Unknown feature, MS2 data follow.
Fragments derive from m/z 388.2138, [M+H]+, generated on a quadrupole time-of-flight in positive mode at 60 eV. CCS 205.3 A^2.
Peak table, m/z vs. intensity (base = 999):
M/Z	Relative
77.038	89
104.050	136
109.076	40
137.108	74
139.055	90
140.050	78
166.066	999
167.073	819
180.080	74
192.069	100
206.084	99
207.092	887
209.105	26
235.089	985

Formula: C23H25N5O
Smiles: Cc1cc(C)n(CCCNC(=O)c2ccc3c(c2)nc(C)n3-c2ccccc2)n1
